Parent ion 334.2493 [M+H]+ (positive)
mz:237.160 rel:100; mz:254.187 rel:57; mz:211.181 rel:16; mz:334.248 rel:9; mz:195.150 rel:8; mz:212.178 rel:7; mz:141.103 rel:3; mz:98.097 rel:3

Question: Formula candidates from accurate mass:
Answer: C19H31N3O2 (+1.2 ppm), C12H28FN9O (+5.8 ppm), C17H30F3N3 (+8.5 ppm), C15H27N9 (+9.2 ppm); 11 CHNOPSFCl formulas within 10 ppm
Question: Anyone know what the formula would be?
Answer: C19H31N3O2
Question: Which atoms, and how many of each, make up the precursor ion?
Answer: C19H32N3O2+
Question: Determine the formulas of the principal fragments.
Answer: 254.187 C13H24N3O2+; 237.160 C13H21N2O2+; 211.181 C12H23N2O+
Question: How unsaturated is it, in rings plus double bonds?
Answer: 6
Question: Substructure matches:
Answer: amide, urea
Question: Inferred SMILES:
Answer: C1CN(C(=O)NC2C=CCCC2)CCCC1N(C(C)=O)C1CCC1
Question: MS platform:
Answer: Bruker timsTOF Pro 2
Question: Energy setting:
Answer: 20 eV
Question: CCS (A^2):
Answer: 183.7
